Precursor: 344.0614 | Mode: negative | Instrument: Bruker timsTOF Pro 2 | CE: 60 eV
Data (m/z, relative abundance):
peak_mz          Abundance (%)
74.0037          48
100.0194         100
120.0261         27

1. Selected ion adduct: [M-H]-
2. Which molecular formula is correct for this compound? C17H13ClFN3O2
3. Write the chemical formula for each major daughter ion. 120.0261 C7H3FN-, 100.0194 C7H2N-
4. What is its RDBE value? 12
5. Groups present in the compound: amide, nitrile, benzene ring, aryl fluoride, aryl chloride
6. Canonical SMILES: CN(C)C(=O)c1ccc(NC(=O)c2ccc(F)c(C#N)c2)cc1Cl
7. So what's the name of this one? 2-chloro-4-(3-cyano-4-fluorobenzamido)-N,N-dimethylbenzamide
